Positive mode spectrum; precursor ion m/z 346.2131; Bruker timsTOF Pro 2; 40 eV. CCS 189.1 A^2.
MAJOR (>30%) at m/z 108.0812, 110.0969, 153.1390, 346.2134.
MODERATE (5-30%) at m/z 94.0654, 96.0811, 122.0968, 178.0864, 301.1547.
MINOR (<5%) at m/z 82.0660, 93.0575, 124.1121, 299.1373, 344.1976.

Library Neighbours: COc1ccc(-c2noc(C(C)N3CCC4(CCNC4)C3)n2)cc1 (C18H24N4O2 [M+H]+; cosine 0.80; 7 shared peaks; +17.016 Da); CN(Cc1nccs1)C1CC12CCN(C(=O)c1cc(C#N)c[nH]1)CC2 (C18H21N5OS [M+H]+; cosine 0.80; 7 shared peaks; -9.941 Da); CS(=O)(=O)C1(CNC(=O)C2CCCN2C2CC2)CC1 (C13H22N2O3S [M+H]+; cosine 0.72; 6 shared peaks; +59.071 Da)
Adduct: [M+H]+
Candidate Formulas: C12H27N9OS (-0.3 ppm), C19H27N3O3 (+1.7 ppm), C17H32NO4P (-3.1 ppm), C16H31ClF3NO (+3.5 ppm), C15H31F3NO2P (+4.0 ppm); 27 CHNOPSFCl formulas within 10 ppm
Formula: C19H27N3O3
Smiles: CN1CCC2CN(CC(=O)Nc3ccc4c(c3)OCCCO4)CC2C1
